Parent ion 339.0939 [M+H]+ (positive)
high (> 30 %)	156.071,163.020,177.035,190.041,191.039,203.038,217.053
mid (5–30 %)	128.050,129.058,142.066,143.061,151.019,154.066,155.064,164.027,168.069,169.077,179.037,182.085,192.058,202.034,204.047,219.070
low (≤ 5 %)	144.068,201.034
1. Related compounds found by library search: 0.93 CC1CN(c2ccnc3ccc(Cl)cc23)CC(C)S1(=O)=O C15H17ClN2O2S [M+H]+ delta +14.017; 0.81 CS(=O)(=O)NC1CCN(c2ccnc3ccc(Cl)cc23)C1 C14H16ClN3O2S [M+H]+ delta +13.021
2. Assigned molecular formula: C16H19ClN2O2S
3. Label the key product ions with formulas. 217.053 C12H10ClN2+; 203.038 C11H8ClN2+; 191.039 C10H8ClN2+
4. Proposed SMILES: CCC1CN(c2ccnc3ccc(Cl)cc23)CC(C)S1(=O)=O
5. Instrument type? Bruker timsTOF Pro 2
6. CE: 60 eV
7. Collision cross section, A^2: 176.0
